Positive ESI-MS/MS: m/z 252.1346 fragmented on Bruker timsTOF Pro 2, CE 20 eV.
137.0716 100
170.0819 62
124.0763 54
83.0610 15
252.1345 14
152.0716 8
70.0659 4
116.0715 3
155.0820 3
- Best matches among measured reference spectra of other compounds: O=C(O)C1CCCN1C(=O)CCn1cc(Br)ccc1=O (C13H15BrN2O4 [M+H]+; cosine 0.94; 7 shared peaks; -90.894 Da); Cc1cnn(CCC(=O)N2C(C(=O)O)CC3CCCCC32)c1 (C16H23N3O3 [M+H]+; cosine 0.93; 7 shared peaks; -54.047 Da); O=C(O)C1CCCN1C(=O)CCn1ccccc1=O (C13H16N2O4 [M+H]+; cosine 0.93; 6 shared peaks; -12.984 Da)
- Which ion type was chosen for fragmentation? [M+H]+
- What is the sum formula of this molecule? C12H17N3O3
- Annotate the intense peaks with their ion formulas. 170.0819 C8H12NO3+, 152.0716 C8H10NO2+, 137.0716 C7H9N2O+, 124.0763 C7H10NO+, 83.0610 C4H7N2+
- What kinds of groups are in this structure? carboxylic acid, amide, pyrrolidine, pyrazole
- Inferred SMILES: Cc1cnn(CCC(=O)N2CCCC2C(=O)O)c1
